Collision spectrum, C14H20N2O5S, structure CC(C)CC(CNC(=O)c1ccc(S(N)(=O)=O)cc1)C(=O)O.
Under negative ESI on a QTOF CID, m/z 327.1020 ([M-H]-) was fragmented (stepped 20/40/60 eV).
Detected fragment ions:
327.1025 (100), 211.0186 (2), 199.0187 (61), 156.0122 (47), 92.0497 (15), 79.9802 (3)
